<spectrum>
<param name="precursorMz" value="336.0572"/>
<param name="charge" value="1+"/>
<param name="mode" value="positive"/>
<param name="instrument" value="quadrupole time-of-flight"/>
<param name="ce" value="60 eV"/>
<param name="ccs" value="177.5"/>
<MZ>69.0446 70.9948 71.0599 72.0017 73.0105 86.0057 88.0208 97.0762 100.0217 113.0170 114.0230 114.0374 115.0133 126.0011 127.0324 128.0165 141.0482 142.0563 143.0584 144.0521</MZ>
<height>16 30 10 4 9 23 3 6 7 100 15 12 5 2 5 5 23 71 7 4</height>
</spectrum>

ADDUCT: [M+H]+
FORMULA: C15H14ClN3O2S
NAME: N-{4-[(2-chloro-4-cyanophenoxy)methyl]-1,3-thiazol-2-yl}-N-ethylacetamide
SMILES: c1cc(C#N)cc(Cl)c1OCc1csc(N(CC)C(C)=O)n1
